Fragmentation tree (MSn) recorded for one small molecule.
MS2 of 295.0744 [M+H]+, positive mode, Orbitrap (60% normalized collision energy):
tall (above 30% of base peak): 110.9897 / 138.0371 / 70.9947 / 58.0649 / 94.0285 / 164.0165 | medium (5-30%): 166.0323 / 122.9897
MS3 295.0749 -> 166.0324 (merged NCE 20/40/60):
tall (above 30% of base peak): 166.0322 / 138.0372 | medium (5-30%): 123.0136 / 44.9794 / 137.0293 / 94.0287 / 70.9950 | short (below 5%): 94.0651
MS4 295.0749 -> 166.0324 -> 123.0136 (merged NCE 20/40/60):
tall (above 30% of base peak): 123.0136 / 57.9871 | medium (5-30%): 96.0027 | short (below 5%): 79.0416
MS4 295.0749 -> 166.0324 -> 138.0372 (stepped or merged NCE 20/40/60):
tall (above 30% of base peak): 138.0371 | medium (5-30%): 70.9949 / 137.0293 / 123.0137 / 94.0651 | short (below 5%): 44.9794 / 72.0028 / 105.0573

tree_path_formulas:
C13H15N2O4S+ -(C5H7NO3)-> C8H8NOS+ -(C2H3O)-> C6H5NS+
C13H15N2O4S+ -(C5H7NO3)-> C8H8NOS+ -(CO)-> C7H8NS+
{"formula": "C13H14N2O4S", "smiles": "C(=O)(O)C(C)N(C)C(=O)c1nc(-c2ccco2)sc1C"}
